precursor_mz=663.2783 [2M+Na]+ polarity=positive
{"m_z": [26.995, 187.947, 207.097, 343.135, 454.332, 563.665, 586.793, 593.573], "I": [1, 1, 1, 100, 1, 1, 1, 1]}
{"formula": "C16H18F2N4O", "instrument": "Bruker timsTOF Pro 2", "collision_energy": "60 eV", "ccs": "273.0"}
